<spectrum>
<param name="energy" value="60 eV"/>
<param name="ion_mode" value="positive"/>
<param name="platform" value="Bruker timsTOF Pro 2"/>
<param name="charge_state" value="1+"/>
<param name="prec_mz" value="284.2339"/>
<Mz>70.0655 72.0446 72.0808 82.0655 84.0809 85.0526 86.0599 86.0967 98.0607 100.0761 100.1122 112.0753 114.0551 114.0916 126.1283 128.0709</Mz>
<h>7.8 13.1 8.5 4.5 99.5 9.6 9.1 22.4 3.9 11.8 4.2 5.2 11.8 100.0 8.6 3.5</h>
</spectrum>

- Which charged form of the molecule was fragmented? [M+H]+
- Annotated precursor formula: C15H30N3O2+
- Fragment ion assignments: 114.0916 C6H12NO+, 114.0551 C5H8NO2+, 86.0967 C5H12N+, 84.0809 C5H10N+, 72.0446 C3H6NO+
- m/z 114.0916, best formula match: C6H12NO+
- m/z 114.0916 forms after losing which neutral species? C9H18N2O
- Are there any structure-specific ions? 100.0761 = methylene-morpholinium, 84.0809 = tetrahydropyridinium (piperidine type)
- Write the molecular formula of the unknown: C15H29N3O2
- How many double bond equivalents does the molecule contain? 3
- Identify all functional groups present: amide; tertiary amine; piperidine; morpholine
- Which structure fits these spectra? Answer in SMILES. CCN1CCOC(C(=O)NCCN2CCC(C)CC2)C1
